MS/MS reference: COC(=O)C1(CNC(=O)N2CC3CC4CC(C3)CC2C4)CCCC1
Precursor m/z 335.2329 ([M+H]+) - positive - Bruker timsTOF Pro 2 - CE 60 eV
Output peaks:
{"m_z": [67.0543, 77.0385, 79.0542, 81.0699, 91.0543, 93.0700, 105.0699, 107.0857, 121.1015, 133.1015, 135.1174, 150.1285, 178.1231], "abundance": [21, 25, 45, 18, 29, 77, 9, 47, 12, 10, 100, 31, 33]}
CCS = 185.6
